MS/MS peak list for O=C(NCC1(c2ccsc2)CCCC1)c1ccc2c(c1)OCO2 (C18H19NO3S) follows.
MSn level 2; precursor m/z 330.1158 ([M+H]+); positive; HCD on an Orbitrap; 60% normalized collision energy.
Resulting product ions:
149.023 → 100 / 97.010 → 11 / 121.028 → 11 / 65.038 → 6 / 139.039 → 3
